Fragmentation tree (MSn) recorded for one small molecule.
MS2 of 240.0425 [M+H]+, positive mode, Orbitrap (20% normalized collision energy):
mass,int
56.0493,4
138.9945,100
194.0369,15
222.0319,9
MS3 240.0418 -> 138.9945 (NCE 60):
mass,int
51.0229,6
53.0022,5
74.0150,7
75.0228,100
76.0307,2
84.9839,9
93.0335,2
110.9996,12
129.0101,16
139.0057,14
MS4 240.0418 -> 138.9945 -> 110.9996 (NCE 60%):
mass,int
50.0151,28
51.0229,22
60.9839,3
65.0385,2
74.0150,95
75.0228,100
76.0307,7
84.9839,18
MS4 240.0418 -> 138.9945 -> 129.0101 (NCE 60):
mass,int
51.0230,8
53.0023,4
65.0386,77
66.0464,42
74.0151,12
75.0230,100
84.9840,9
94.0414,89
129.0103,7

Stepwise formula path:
C11H11ClNO3+ -(C4H7NO2)-> C7H4ClO+ -(CO)-> C6H4Cl+
Identify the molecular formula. C11H10ClNO3. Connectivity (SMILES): c1(C(=O)NC2(C(=O)O)CC2)ccccc1Cl.
